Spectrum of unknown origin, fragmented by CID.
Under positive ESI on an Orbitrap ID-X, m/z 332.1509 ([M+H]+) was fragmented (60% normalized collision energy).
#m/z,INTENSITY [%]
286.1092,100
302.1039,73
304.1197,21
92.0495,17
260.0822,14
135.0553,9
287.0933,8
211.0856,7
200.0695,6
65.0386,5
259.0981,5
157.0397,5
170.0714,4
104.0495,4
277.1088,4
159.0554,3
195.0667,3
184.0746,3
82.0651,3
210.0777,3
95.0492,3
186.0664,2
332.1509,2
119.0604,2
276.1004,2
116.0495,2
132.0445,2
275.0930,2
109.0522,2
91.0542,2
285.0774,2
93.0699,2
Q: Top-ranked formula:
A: C19H17N5O
Q: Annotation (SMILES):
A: CCOc1ccccc1Nc1ncnc2c1cnn2-c1ccccc1
Q: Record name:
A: N-(2-ethoxyphenyl)-1-phenyl-1H-pyrazolo[3,4-d]pyrimidin-4-amine
